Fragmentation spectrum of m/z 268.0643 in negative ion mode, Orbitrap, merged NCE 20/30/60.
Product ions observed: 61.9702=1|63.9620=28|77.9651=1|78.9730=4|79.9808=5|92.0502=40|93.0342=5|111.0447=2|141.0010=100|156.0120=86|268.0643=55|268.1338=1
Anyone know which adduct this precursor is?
[M-H]-
Enter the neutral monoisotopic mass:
269.0722
Formula, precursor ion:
C12H14NO4S-
m/z 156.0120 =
C6H6NO2S-
Which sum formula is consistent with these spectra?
C12H15NO4S
Unsaturation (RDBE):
6
Structure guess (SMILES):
O=C(O)C1(NS(=O)(=O)c2ccccc2)CCCC1
Structure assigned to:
1-[(phenylsulfonyl)amino]cyclopentanecarboxylic acid
